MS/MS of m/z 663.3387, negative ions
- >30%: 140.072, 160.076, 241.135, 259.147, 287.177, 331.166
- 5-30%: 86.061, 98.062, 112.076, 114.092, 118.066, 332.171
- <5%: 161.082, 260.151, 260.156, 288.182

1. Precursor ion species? [2M-H]-
2. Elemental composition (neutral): C18H24N2O4
3. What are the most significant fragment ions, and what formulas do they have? 331.166 C18H23N2O4-; 259.147 C15H19N2O2-; 241.135 C15H17N2O-; 160.076 C10H10NO-; 140.072 C7H10NO2-
4. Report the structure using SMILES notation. CCN(CC)C(=O)CCCC(=O)N1Cc2ccc(C(=O)O)cc2C1
5. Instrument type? Bruker timsTOF Pro 2
6. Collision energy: 60 eV
7. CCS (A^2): 258.7
